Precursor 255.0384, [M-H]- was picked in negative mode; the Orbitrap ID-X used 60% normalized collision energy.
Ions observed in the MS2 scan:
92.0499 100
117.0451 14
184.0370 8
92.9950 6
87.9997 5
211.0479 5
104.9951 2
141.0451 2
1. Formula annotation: C11H7F3N2O2
2. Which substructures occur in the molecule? carboxylic acid; benzene ring; pyrazole; trifluoromethyl
3. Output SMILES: O=C(O)c1cnn(-c2ccccc2)c1C(F)(F)F
